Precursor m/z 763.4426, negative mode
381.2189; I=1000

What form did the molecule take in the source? [2M-H]-
What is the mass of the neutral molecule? 382.2256
Formula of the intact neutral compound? C23H30N2O3
Instrument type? Bruker timsTOF Pro 2
Energy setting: 40 eV
Collision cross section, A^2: 282.4
